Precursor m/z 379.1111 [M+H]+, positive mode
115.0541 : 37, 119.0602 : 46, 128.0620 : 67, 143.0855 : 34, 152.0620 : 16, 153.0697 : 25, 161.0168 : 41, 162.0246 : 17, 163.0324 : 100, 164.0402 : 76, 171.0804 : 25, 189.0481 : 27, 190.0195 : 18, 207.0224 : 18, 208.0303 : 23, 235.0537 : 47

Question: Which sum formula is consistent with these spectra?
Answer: C21H18N2O3S
Question: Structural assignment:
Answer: O=C(O)Cn1c(SCCOc2cccc3ccccc23)nc2ccccc21
Question: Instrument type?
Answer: Orbitrap ID-X
Question: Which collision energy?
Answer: 60% (normalized)
